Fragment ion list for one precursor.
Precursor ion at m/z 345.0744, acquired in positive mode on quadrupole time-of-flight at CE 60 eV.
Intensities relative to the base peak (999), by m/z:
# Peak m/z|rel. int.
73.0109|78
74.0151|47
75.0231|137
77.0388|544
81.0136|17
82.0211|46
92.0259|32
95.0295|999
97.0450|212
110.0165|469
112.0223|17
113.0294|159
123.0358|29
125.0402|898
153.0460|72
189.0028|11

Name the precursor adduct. [M+H]+
Elemental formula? C14H17FN2O3S2
Suggested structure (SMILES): COc1cc(S(=O)(=O)N(C)CCc2ncc(C)s2)ccc1F
